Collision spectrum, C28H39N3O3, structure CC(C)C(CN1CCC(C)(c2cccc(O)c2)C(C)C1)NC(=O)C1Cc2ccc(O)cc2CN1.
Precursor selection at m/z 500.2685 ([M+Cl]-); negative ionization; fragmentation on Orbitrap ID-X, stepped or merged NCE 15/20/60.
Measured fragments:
strong (>30%): 464.2900 [C28H38N3O3-]
medium (5-30%): 148.0764 [C9H10NO-] 500.2670
weak (<5%): 146.0607 [C9H8NO-] 315.2064 [C19H27N2O2-]
